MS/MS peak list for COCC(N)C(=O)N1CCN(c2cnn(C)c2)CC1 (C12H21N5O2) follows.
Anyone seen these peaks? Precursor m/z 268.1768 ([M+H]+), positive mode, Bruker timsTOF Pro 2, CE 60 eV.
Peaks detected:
Mass	Rel. Int.
124.0875	100
110.0719	41
108.0565	35
96.0558	34
95.0607	52
83.0609	78
81.0450	32
74.0607	77
Collision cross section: 160.4
